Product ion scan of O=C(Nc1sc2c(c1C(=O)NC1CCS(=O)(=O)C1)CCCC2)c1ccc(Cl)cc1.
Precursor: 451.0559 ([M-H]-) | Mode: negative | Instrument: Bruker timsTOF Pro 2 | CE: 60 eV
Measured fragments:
mz & RA & Annotation \\
290.0403 & 999 & C15H13ClNOS- \\
178.0327 & 945 & C9H8NOS- \\
180.0222 & 858 &  \\
111.0005 & 653 & C6H4Cl- \\
315.0370 & 642 & C16H12ClN2OS- \\
151.0466 & 639 & C8H9NS- \\
150.0015 & 606 &  \\
287.0056 & 522 & C14H8ClN2OS- \\
154.0062 & 469 & C7H5ClNO- \\
262.0099 & 309 & C13H9ClNOS- \\
154.9911 & 292 &  \\
208.0536 & 176 &  \\
